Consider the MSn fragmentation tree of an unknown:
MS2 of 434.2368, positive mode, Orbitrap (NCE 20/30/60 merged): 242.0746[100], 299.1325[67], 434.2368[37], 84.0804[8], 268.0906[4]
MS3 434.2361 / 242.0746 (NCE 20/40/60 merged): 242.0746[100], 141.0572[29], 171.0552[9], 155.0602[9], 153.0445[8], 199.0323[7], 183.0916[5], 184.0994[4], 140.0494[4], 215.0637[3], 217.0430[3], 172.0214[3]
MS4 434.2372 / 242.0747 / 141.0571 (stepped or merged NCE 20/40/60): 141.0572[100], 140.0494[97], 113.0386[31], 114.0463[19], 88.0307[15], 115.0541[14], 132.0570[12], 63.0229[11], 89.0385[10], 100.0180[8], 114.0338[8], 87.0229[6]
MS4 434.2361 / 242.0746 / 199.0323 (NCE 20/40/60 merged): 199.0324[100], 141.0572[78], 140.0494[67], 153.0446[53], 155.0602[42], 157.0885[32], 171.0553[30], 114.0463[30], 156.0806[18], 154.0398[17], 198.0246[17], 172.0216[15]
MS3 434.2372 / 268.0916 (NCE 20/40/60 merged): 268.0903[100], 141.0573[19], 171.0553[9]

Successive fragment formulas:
C25H32N5S+, minus C12H20N2 gives C13H12N3S+, minus C3H5N2S gives C10H7N+
C25H32N5S+, minus C12H20N2 gives C13H12N3S+, minus C2H5N gives C11H7N2S+
C25H32N5S+, minus C10H18N2 gives C15H14N3S+
What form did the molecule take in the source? [M+H]+. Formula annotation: C25H31N5S. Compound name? 3-[4-METHYL-2-(4-METHYLPIPERAZIN-1-YL)QUINOLIN-6-YL]-1-[2-(3-METHYLPHENYL)ETHYL]THIOUREA. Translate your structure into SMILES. Cc1cccc(CCNC(=S)Nc2ccc3nc(N4CCN(C)CC4)cc(C)c3c2)c1.
